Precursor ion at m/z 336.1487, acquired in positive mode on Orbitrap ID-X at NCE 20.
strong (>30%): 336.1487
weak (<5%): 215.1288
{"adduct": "[M+H]+", "formula": "C15H21N5O2S", "groups": "sulfonamide, piperidine, pyrimidine", "smiles": "c1cc2c(N3CCCC(NS(=O)(=O)C4CC4)C3)ncnc2n1C", "name": "N-(1-{7-methyl-7H-pyrrolo[2,3-d]pyrimidin-4-yl}piperidin-3-yl)cyclopropanesulfonamide"}
